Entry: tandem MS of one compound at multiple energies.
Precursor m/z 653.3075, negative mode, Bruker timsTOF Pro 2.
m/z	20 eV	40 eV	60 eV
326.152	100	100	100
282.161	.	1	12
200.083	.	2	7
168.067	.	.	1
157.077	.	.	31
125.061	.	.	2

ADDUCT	[2M-H]-
FORMULA	C18H21N3O3
SMILES	c1cc(C(=O)NC2CCC(C(=O)O)CC2)cc2nc(C)c(C)nc12
